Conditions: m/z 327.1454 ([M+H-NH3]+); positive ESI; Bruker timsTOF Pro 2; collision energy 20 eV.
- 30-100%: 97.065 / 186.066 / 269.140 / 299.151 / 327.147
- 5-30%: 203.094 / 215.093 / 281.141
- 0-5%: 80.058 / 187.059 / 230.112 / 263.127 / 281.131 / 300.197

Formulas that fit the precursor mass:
C16H29Cl2F2N (+0.5 ppm), C17H21N5O3 (+0.7 ppm), C12H24F3N5OS (-2.0 ppm), C10H26FN7OS2 (+6.5 ppm), C12H19F2N9O (-9.9 ppm); 43 CHNOPSFCl formulas within 10 ppm
Candidate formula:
C17H21N5O3
Structure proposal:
Cc1nn(-c2ccccc2)nc1C(=O)NCC1(C(N)=O)CCOCC1
Proposed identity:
N-[(4-carbamoyloxan-4-yl)methyl]-5-methyl-2-phenyl-2H-1,2,3-triazole-4-carboxamide
